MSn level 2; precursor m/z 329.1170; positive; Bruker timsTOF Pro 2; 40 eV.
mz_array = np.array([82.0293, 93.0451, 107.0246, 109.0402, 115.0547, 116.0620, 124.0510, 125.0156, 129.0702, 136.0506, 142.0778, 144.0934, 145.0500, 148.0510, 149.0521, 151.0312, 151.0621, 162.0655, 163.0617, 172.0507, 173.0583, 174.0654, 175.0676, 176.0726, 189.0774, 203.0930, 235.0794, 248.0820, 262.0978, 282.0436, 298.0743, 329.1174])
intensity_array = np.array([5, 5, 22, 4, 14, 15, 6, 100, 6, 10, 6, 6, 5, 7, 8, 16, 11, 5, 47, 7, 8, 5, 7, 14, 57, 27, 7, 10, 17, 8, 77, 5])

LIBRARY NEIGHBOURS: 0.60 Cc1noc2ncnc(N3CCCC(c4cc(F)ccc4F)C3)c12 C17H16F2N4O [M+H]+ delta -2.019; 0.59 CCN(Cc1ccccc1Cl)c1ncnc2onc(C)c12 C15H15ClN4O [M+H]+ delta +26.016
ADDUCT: [M+H]+
CANDIDATE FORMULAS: C9H19Cl2FN8 (+1.1 ppm), C17H17ClN4O (+1.9 ppm), C12H23ClFN2O3P (-6.6 ppm), C12H19F3N2O3S (+8.8 ppm), C10H16N8O3S (+9.5 ppm); 66 CHNOPSFCl formulas within 10 ppm
FORMULA: C17H17ClN4O
SMILES: Cc1noc2ncnc(N3CCCC3Cc3ccccc3Cl)c12
